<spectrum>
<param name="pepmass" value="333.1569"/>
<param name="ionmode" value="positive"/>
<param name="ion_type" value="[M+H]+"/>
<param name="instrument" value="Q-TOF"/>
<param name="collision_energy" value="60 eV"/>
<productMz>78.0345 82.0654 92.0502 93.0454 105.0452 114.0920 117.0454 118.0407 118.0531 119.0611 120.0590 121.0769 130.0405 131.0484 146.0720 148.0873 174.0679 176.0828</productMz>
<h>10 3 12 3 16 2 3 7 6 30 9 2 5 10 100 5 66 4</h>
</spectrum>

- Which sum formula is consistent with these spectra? C16H20N4O4
- Which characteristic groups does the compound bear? carboxylic acid, amide, methoxy, pyridine, pyrrolidine, pyrazole
- Inferred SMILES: C1CN(C(=O)c2cnc3c(c2)c(C)nn3C)C(COC)(C(=O)O)C1
- Name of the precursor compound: 1-{1,3-dimethyl-1H-pyrazolo[3,4-b]pyridine-5-carbonyl}-2-(methoxymethyl)pyrrolidine-2-carboxylic acid
